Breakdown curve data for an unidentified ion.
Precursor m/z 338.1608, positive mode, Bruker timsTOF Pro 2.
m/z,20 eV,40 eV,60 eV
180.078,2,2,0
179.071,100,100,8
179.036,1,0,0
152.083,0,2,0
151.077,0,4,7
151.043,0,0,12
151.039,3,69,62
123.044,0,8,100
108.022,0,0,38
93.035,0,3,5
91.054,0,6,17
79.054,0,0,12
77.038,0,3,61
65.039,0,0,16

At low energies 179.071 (C10H11O3+) dominates the spectrum; 123.044 (C7H7O2+) does so at high energies.
Name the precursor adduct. [M+H]+
Fragment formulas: 179.071 C10H11O3+; 151.039 C8H7O3+; 123.044 C7H7O2+; 108.022 C6H4O2+; 91.054 C7H7+; 79.054 C6H7+; 77.038 C6H5+; 65.039 C5H5+
Suggest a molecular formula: C17H23NO6
Candidate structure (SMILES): O(CC)c1cc(C(=O)N(CC(=O)O)C2CCOCC2)ccc1OC
